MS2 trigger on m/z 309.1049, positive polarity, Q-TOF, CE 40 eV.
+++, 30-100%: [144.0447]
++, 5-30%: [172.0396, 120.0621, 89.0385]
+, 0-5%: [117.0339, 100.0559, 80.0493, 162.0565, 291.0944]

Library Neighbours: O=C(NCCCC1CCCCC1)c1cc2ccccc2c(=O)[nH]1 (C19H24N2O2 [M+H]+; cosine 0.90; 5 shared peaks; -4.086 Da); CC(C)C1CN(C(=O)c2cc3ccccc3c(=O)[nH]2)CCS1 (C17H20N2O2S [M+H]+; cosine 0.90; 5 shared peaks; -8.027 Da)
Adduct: [M+H]+
Candidate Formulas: C15H14F2N2O3 (+1.2 ppm), C18H13FN2O2 (+4.9 ppm), C9H17ClN6O4 (-7.7 ppm), C16H21O2PS (-7.7 ppm); 56 CHNOPSFCl formulas within 10 ppm
Formula: C15H14F2N2O3
Fragments: 172.0396 C10H6NO2+, 144.0447 C9H6NO+, 120.0621 C5H8F2N+
Groups: amide, alcohol, benzene ring, pyridine, pyrrolidine
Smiles: O=C(c1cc2ccccc2c(=O)[nH]1)N1CC(F)(F)CC1CO
